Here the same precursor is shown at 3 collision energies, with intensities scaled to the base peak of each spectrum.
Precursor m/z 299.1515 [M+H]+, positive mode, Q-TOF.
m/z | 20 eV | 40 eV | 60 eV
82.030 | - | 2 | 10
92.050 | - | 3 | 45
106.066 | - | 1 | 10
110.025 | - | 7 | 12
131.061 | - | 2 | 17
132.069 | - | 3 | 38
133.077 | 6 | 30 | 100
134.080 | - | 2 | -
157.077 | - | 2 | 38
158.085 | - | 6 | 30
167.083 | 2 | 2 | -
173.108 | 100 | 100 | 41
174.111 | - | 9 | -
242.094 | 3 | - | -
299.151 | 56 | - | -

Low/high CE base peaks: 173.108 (C11H13N2+) / 133.077 (C8H9N2+).
fragments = 173.108 C11H13N2+, 158.085 C10H10N2+, 157.077 C10H9N2+, 133.077 C8H9N2+, 132.069 C8H8N2+, 131.061 C8H7N2+, 110.025 C5H4NO2+, 82.030 C4H4NO+
formula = C16H18N4O2
smiles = n1oc(C(=O)NC(C)(C)c2nc3ccccc3n2C)cc1C
